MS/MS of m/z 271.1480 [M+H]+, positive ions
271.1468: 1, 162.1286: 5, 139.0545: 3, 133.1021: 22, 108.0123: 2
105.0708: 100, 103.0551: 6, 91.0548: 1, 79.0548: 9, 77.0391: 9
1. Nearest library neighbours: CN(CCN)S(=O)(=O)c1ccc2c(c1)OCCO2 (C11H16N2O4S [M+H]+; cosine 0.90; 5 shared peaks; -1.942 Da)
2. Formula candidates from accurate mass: C13H19F5 (+0.1 ppm), C13H22N2O2S (+1.9 ppm), C10H23FN2O3S (-2.3 ppm); 16 CHNOPSFCl formulas within 10 ppm
3. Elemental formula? C13H22N2O2S
4. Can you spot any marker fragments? 77.0391 = phenyl
5. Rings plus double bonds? 4
6. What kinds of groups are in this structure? sulfonamide, benzene ring
7. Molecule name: dimethyl({methyl[1-(4-methylphenyl)propan-2-yl]sulfamoyl})amine
8. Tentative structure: CC(Cc1ccc(C)cc1)N(C)S(=O)(=O)N(C)C
9. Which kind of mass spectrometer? Bruker timsTOF Pro 2
10. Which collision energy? 20/40/60 eV combined
11. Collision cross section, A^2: 152.2
